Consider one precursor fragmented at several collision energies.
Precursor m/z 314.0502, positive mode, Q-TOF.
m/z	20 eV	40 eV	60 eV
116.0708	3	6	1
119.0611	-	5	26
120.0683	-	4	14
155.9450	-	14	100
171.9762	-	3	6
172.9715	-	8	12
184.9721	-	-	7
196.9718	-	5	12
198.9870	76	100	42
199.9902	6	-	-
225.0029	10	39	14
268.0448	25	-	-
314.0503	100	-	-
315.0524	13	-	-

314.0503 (C12H17BrN3O2+) dominates at low energy and 155.9450 (C5H3BrN+) at high energy.
{"adduct": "[M+H]+", "fragments": "268.0448 C11H15BrN3+; 225.0029 C9H10BrN2+; 198.9870 C7H8BrN2+; 196.9718 C7H6BrN2+; 172.9715 C5H6BrN2+; 155.9450 C5H3BrN+; 120.0683 C7H8N2+; 119.0611 C7H7N2+", "formula": "C12H16BrN3O2", "smiles": "CC(C(=O)O)N1CCN(c2ccc(Br)cn2)CC1"}
